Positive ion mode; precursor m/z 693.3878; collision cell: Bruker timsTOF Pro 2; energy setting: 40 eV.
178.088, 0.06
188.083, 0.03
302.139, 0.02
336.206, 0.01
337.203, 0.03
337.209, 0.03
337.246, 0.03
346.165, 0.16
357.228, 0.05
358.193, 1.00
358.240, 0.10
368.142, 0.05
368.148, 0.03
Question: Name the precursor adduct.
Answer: [2M+Na]+
Question: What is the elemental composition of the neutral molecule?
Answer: C18H26FN3O2
Question: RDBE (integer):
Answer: 7
Question: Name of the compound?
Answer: 2-(2-fluorophenyl)-1-[3-(methylamino)piperidin-1-yl]-2-(morpholin-4-yl)ethan-1-one
Question: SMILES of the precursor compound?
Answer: CNC1CCCN(C(=O)C(c2ccccc2F)N2CCOCC2)C1
